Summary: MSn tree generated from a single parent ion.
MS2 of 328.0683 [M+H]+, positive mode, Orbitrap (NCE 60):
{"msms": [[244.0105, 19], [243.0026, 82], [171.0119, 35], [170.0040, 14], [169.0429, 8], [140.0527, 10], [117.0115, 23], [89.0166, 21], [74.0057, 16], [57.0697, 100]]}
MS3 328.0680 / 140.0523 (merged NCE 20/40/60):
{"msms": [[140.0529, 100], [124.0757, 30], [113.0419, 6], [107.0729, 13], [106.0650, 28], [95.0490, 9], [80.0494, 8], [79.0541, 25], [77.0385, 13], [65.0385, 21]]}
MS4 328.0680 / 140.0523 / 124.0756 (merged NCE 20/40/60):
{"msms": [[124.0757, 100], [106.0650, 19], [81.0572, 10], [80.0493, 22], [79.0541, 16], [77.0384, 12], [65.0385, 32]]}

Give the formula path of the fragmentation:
C14H16ClFN3OS+, minus C7H6ClFN2O gives C7H10NS+
Formula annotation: C14H15ClFN3OS. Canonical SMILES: c1(Nc2nc(N)c(C(=O)C(C)(C)C)s2)ccc(F)c(Cl)c1.
